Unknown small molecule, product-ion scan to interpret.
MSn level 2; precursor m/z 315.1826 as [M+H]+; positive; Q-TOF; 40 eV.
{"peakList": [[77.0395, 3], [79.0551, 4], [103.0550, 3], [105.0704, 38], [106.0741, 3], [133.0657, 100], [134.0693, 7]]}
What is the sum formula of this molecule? C17H22N4O2. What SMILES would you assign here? COC1CC(c2nncn2C)N(C(=O)c2ccc(C)cc2C)C1. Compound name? 3-[(2S,4R)-1-(2,4-dimethylbenzoyl)-4-methoxypyrrolidin-2-yl]-4-methyl-4H-1,2,4-triazole.
